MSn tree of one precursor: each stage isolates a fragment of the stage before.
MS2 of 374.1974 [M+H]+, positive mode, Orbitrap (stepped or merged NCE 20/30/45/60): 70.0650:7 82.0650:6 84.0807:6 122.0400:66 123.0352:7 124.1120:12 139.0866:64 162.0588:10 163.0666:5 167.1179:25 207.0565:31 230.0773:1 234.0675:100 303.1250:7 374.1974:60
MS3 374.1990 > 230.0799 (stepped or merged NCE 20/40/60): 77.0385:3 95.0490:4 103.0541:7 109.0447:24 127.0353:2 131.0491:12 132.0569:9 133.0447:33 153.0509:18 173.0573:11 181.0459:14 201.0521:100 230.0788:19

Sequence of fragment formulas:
C19H25FN5O2+ -(C8H15FN)-> C11H10N4O2+
Which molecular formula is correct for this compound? C19H24FN5O2. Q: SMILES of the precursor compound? NC(=O)C1CC(C(=O)N2CCC(N3CCCC3)C2)=NN1c1ccc(F)cc1.
